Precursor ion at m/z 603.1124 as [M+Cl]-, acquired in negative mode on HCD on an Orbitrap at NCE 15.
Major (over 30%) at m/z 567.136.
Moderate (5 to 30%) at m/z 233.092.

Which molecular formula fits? C25H28O15
Key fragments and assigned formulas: 567.136 C25H27O15-
Which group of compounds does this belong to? Organoheterocyclic compounds > Benzopyrans
Classify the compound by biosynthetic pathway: Shikimates and Phenylpropanoids / Xanthones / Plant xanthones
Compound: Polygalaxanthone XI
SMILES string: COc1cc2c(=O)c3c(O)c(C4OC(CO)C(O)C(O)C4OC4OCC(O)(CO)C4O)c(O)cc3oc2cc1O
